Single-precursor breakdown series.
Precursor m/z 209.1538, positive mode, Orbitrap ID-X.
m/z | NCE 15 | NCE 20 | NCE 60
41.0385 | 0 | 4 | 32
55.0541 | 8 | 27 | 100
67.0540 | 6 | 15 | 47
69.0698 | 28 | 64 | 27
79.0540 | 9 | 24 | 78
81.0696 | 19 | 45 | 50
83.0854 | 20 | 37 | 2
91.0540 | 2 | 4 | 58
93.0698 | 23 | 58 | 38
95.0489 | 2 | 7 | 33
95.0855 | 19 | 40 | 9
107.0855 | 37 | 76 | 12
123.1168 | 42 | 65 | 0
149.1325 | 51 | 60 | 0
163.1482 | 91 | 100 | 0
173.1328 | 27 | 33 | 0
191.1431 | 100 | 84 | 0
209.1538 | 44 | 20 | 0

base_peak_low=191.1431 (C13H19O+); base_peak_high=55.0541 (C4H7+)
Ion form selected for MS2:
[M+H-H2O]+
Give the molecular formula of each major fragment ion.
191.1431 C13H19O+; 173.1328 C13H17+; 163.1482 C12H19+; 149.1325 C11H17+; 123.1168 C9H15+; 107.0855 C8H11+; 95.0855 C7H11+; 95.0489 C6H7O+
Formula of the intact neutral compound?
C13H22O3
Anyone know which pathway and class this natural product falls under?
Polyketides; Miscellaneous polyketides; Miscellaneous polyketides
Q: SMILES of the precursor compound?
CCC(C)(O)CCCCCC1C=CC(=O)O1
Proposed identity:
(2S)-2-(6-hydroxy-6-methyloctyl)-2H-furan-5-one
Has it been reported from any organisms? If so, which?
Streptomyces koyangensis, Streptomyces albidoflavus
